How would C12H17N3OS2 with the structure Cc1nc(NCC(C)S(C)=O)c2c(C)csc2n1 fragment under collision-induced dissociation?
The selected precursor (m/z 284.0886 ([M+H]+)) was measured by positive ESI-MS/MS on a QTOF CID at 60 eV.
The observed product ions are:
78.035(44), 84.004(34), 93.045(47), 103.030(30), 105.045(439)
110.007(92), 111.014(167), 112.022(80), 122.006(32), 123.007(32)
124.022(31), 136.022(45), 137.017(825), 138.025(999), 139.033(428)
163.033(144) (C8H7N2S+), 165.049(84) (C8H9N2S+), 179.060(124), 190.044(290) (C9H8N3S+), 206.075(200) (C10H12N3S+)
Ion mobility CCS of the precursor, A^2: 162.7
